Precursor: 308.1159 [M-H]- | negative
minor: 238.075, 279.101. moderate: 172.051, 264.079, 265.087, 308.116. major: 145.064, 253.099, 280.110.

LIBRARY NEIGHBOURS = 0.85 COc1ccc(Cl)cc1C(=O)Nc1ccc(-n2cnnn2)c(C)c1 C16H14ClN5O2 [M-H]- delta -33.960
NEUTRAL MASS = 309.1226
FORMULA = C16H15N5O2
GROUPS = amide; methoxy; benzene ring
SMILES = COc1ccc(C(=O)Nc2ccc(-n3cnnn3)c(C)c2)cc1
NAME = 4-methoxy-N-[3-methyl-4-(1H-1,2,3,4-tetrazol-1-yl)phenyl]benzamide
INSTRUMENT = Bruker timsTOF Pro 2
COLLISION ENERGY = 20 eV
CCS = 178.9
